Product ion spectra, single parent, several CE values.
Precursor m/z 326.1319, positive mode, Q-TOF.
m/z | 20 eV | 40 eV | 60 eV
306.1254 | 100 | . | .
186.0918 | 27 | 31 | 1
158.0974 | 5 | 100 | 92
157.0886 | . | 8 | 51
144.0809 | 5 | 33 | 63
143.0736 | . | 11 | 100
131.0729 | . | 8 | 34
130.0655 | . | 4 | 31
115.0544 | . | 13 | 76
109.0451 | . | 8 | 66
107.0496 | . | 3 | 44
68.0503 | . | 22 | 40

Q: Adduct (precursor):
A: [M+H]+
Q: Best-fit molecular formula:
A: C15H17F2N3O3
Q: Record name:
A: 1-{[3-(difluoromethoxy)phenyl]methyl}-3-[(3,5-dimethyl-1,2-oxazol-4-yl)methyl]urea
Q: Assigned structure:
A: Cc1noc(C)c1CNC(=O)NCc1cccc(OC(F)F)c1
